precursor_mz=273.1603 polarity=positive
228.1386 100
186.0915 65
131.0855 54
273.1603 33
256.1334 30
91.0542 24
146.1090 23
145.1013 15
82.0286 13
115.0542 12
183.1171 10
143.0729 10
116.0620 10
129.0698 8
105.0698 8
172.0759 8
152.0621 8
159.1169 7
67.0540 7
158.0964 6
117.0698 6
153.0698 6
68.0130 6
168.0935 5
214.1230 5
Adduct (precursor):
[M+H-H2O]+
Theoretical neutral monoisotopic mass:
290.1630
Formula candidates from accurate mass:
C16H22N2O3 (+1.9 ppm), C13H23FN2O4 (-2.1 ppm), C14H24F2N2S (+2.6 ppm), C15H27ClO3 (-4.4 ppm), C11H23ClN6O (+4.8 ppm); 7 CHNOPSFCl formulas within 5 ppm
What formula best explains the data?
C16H22N2O3
PRECURSOR_FORMULA:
C16H21N2O2+
Which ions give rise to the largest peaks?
256.1334 C16H18NO2+, 228.1386 C15H18NO+, 186.0915 C12H12NO+
Losses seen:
H3N (ammonia) to 256.1334; CH3NO (formamide (or NH3 + CO)) to 228.1386
Identify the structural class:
Fatty Acyls / Fatty amides
Library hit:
Phthoxazolin
Best-matching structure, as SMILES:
CC(=CC=CC=CCc1cnco1)C(O)C(C)(C)C(N)=O
Primary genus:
Streptomyces
Instrument:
Orbitrap ID-X, MSn scans merged into one pseudo-MS2
Collision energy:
NCE 15/20/40/60 merged
